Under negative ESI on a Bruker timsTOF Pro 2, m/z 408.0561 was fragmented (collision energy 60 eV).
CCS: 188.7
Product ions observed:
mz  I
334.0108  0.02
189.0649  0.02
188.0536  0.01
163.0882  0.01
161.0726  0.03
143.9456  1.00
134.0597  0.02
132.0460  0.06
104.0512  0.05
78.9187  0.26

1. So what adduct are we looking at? [M+HCOO]-
2. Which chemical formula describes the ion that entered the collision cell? C17H19BrN3O4-
3. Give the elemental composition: C16H18BrN3O2
4. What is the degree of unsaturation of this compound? 9
5. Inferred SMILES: CCn1cc(Br)cc1C(=O)NCc1cccc(C(=O)NC)c1
6. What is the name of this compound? 4-bromo-1-ethyl-N-{[3-(methylcarbamoyl)phenyl]methyl}-1H-pyrrole-2-carboxamide
